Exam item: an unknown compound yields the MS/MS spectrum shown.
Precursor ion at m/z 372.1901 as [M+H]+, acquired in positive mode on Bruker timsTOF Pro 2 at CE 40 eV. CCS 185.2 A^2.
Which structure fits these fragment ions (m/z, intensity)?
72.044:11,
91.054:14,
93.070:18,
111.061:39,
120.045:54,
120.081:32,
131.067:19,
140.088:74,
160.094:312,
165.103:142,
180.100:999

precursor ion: C18H25F3N3O2+
fragments: 180.100 C8H13F3N+, 165.103 C9H13N2O+, 160.094 C8H12F2N+, 140.088 C8H11FN+, 120.045 C7H6NO+
formula: C18H24F3N3O2
rdbe: 7
groups: amide, tertiary amine, benzene ring, pyrrolidine, trifluoromethyl
smiles: CN(C)C(=O)c1cccc(NC(=O)CN2CCC(C(F)(F)F)C2(C)C)c1
name: 3-{2-[2,2-dimethyl-3-(trifluoromethyl)pyrrolidin-1-yl]acetamido}-N,N-dimethylbenzamide
